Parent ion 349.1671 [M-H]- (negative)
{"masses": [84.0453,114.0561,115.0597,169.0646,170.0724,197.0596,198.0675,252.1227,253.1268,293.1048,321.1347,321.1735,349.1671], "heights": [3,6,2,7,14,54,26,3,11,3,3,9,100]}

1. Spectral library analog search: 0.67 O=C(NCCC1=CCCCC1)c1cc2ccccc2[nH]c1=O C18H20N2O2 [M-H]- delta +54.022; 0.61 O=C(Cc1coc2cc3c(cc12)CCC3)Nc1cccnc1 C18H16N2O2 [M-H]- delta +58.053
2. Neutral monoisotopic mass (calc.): 350.1743
3. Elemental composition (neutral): C20H22N4O2
4. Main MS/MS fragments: 321.1735 C19H21N4O-; 198.0675 C11H8N3O-; 170.0724 C10H8N3-; 169.0646 C10H7N3-
5. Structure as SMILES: O=C(CC1CC2CCC(C1)N2)Nc1ccc2nc(-c3ccco3)[nH]c2c1
6. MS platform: Orbitrap ID-X
7. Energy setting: merged NCE 20/60
